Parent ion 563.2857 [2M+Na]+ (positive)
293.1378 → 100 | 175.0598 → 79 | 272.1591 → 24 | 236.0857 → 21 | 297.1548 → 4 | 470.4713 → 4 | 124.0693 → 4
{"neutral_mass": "270.1481", "formula": "C15H18N4O", "smiles": "Cc1n[nH]c(CC(=O)N2CC(C)C2c2ccccc2)n1", "instrument": "Bruker timsTOF Pro 2", "collision_energy": "60 eV", "ccs": "229.7"}
